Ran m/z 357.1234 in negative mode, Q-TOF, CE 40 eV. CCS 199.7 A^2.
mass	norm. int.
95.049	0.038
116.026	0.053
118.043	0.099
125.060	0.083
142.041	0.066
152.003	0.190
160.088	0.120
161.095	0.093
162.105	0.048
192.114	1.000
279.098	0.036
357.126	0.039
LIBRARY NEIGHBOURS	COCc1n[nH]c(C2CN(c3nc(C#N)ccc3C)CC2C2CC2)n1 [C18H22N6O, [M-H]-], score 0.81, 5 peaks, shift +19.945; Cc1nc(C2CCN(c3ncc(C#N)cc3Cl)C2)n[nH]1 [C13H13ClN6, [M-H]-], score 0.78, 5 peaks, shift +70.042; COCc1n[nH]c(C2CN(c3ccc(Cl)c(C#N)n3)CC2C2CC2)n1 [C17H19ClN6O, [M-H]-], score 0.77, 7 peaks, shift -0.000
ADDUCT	[M-H]-
FORMULA	C17H19ClN6O
SMILES	C1CC1C1CN(c2ncc(C#N)cc2Cl)CC1c1nc(COC)n[nH]1
